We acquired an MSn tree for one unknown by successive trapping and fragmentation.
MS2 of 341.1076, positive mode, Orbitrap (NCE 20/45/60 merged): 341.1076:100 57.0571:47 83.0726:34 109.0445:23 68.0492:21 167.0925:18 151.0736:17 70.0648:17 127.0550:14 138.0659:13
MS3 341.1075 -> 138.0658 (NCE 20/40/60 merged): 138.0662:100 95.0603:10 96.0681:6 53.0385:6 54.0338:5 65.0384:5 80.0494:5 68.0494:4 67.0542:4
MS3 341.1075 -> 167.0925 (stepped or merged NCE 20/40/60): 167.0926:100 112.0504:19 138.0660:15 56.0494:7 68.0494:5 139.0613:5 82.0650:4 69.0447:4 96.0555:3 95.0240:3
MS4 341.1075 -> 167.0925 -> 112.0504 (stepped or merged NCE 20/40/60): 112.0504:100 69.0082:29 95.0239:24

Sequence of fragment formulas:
C14H18FN4O3S+ -(C8H10FNO2S)-> C6H8N3O+
C14H18FN4O3S+ -(C7H7FO2S)-> C7H11N4O+ -(C3H5N)-> C4H6N3O+
- What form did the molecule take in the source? [M+H]+
- what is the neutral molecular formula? C14H17FN4O3S
- So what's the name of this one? 5-[1-(3-fluoro-5-methylbenzenesulfonyl)piperidin-3-yl]-2,3-dihydro-1H-1,2,4-triazol-3-one
- Molecular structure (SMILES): c1c(C)cc(F)cc1S(=O)(=O)N1CCCC(c2n[nH]c(=O)[nH]2)C1
